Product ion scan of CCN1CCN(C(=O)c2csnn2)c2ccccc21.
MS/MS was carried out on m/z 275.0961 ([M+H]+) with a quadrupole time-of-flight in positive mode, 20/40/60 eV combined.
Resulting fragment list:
{106.066, 9} "C7H8N+"; {118.063, 7}; {119.061, 11}; {131.062, 13} "C8H7N2+"; {132.069, 13} "C8H8N2+"; {133.076, 15} "C8H9N2+"; {146.084, 14} "C9H10N2+"; {147.092, 100} "C9H11N2+"; {155.061, 10} "C10H7N2+"; {156.068, 9} "C10H8N2+"; {162.116, 77} "C10H14N2+"; {171.092, 12} "C11H11N2+"; {199.087, 65}; {214.110, 53}; {247.090, 25}; {275.097, 14} "C13H15N4OS+"
Collision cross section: 158.7
